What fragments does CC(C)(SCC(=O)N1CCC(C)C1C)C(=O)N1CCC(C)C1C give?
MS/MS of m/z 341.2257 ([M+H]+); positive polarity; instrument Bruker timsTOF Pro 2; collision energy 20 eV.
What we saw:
S, over 30%:
341.2261 [C18H33N2O2S+]; 242.1217 [C12H20NO2S+]; 214.1269 [C11H20NOS+]
M, 5 to 30%:
216.1237
W, up to 5%:
244.1193
Ion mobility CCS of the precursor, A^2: 185.4
